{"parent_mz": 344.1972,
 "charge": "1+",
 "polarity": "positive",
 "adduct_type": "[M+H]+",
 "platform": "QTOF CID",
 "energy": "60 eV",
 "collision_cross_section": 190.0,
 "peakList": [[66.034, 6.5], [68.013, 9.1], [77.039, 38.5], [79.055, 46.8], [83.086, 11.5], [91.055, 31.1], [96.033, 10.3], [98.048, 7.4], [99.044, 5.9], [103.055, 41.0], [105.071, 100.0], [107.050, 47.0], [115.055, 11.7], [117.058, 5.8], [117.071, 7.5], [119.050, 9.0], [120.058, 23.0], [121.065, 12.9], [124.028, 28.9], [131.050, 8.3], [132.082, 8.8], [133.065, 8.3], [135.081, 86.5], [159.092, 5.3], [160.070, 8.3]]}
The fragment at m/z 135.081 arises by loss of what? C10H15N3O2
Class-specific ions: 91.055 = benzyl/tropylium, 77.039 = phenyl
Neutral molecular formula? C19H25N3O3
From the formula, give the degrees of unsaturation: 9
SMILES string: c1(CC)ccccc1OCc1nc(CC(=O)NC2CCCCC2)no1
Name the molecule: N-cyclohexyl-2-{5-[(2-ethylphenoxy)methyl]-1,2,4-oxadiazol-3-yl}acetamide
